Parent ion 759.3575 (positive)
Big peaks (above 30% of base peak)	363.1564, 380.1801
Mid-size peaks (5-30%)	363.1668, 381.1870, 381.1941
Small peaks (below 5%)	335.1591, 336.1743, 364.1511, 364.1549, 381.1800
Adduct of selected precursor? [2M+H]+. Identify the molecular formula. C19H21N7O2. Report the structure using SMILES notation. CCc1nc(-c2ccc(C(=O)N3CCc4c(cnn4C)C3C(N)=O)cc2)n[nH]1. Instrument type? Bruker timsTOF Pro 2. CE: 20 eV. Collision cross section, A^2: 284.2.
